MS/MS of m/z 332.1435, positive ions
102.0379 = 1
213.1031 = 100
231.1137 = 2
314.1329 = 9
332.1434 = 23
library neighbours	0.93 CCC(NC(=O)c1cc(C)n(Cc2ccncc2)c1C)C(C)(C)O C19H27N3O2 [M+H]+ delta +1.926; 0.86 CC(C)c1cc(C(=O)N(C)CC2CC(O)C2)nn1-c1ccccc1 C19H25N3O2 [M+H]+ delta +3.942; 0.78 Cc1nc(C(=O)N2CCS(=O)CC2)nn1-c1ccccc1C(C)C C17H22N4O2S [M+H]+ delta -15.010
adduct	[M+H]+
neutral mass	331.1354
candidate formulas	C17H21N3O2S (+2.3 ppm), C15H26NO3PS (-2.7 ppm), C15H20F3N3S (+9.7 ppm); 55 CHNOPSFCl formulas within 10 ppm
formula	C17H21N3O2S
fragments	314.1329 C17H20N3OS+, 213.1031 C13H13N2O+
groups	amide; benzene ring; pyrazole
smiles	Cc1cc(C)cc(-n2nc(C(=O)N3CCS(=O)CC3)cc2C)c1
instrument	Bruker timsTOF Pro 2
collision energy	20 eV
ccs	180.0
